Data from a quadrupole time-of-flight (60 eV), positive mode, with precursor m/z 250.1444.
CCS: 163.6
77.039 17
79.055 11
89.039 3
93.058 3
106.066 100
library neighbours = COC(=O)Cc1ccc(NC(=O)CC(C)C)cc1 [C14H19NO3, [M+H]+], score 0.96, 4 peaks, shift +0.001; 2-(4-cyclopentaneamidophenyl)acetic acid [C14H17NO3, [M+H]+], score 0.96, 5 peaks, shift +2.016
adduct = [M+H]+
candidate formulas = C14H19NO3 (+2.5 ppm), C8H20N5O2P (+6.7 ppm), C12H16FN5 (-7.4 ppm); 8 CHNOPSFCl formulas within 10 ppm
formula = C14H19NO3
fragments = 106.066 C7H8N+; 79.055 C6H7+; 77.039 C6H5+
smiles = CC(C)(C)CC(=O)Nc1ccc(CC(=O)O)cc1
name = 2-[4-(3,3-dimethylbutanamido)phenyl]acetic acid
